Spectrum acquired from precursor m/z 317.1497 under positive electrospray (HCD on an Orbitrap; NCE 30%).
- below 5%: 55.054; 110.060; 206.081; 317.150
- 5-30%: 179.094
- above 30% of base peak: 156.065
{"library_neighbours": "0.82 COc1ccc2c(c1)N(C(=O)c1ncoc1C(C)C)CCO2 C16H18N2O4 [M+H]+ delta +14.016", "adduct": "[M+H]+", "formula": "C17H20N2O4", "fragments": "206.081 C11H12NO3+; 179.094 C10H13NO2+; 110.060 C6H8NO+", "smiles": "CCCc1nc(C(=O)N2CC(C)Oc3ccc(OC)cc32)co1"}
